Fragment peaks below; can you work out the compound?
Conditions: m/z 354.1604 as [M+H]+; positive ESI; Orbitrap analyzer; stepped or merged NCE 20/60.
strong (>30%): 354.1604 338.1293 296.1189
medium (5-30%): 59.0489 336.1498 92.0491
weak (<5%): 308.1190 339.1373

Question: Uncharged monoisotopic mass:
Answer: 353.1528
Question: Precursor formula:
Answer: C23H20N3O+
Question: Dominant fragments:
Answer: 338.1293 C22H16N3O+, 336.1498 C23H18N3+, 308.1190 C21H14N3+, 296.1189 C20H14N3+, 59.0489 C3H7O+
Question: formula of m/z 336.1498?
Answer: C23H18N3+
Question: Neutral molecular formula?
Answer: C23H19N3O
Question: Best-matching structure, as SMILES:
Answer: CC(C)(O)c1ccc2c(c1)ncn2-c1cccc(-c2ccccc2C#N)c1
